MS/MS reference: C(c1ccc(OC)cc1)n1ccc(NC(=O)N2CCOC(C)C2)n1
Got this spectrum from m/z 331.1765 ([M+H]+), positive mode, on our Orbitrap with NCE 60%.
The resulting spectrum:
{121.0644, 100} = C8H9O+
{95.0488, 6} = C6H7O+
{91.0539, 6} = C7H7+
